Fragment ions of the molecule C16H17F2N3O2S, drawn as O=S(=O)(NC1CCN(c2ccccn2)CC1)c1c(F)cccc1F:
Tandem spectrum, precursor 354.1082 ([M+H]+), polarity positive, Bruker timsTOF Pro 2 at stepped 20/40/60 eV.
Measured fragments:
BEGIN PEAKS
78.034/19 <C5H4N+>
80.050/2 <C5H6N+>
107.061/100
116.050/2
119.061/3
132.072/3
133.077/25
145.077/3
146.084/3 <C9H10N2+>
159.092/3
161.108/36
354.109/95 <C16H18F2N3O2S+>
END PEAKS
CCS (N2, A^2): 170.7
